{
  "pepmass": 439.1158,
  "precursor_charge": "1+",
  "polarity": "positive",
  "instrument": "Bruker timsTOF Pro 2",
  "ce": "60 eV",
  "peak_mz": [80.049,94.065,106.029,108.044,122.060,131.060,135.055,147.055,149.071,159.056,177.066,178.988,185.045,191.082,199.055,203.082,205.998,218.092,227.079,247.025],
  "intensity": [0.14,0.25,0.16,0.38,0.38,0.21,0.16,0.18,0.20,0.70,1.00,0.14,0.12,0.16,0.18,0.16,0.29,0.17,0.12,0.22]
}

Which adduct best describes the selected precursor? [M+H]+
Suggest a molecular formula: C20H18ClF3N4O2
Please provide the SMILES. Cc1cc(C(=O)N2CCN(c3ccc(C(F)(F)F)cc3Cl)CC2)c2c(C)noc2n1
